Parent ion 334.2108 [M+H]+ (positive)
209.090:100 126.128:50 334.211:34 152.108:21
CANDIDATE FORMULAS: C16H26F3N3O (+2.2 ppm), C13H28ClN7O (-2.6 ppm), C16H29F2N3S (-4.5 ppm), C15H28FN3O4 (-8.6 ppm), C16H32ClN3S (+8.9 ppm); 16 CHNOPSFCl formulas within 10 ppm
FORMULA: C16H26F3N3O
PRECURSOR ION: C16H27F3N3O+
FRAGMENTS: 209.090 C8H12F3N2O+, 152.108 C9H14NO+, 126.128 C8H16N+
SMILES: O=C(NCC1CCN(CC(F)(F)F)C1)N1CCCC2CCCC21
NAME: N-{[1-(2,2,2-trifluoroethyl)pyrrolidin-3-yl]methyl}-octahydro-1H-cyclopenta[b]pyridine-1-carboxamide
INSTRUMENT: Bruker timsTOF Pro 2
COLLISION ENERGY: 20 eV
CCS: 173.3
